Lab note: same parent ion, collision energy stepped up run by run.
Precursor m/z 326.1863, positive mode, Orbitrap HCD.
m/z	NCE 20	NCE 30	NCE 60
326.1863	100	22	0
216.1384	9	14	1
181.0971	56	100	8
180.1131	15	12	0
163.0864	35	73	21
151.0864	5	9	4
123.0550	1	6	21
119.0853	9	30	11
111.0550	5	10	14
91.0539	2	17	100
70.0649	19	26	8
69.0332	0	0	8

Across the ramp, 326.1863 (C19H24N3O2+) is the base peak at the low end and 91.0539 (C7H7+) at the high end.
{"adduct": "[M+H]+", "fragments": "216.1384 C14H18NO+; 180.1131 C9H14N3O+; 163.0864 C9H11N2O+; 123.0550 C6H7N2O+; 119.0853 C9H11+; 111.0550 C5H7N2O+; 91.0539 C7H7+; 70.0649 C4H8N+", "formula": "C19H23N3O2", "smiles": "CCC(C(=O)N1CC(Cn2nc(C)ccc2=O)C1)c1ccccc1"}
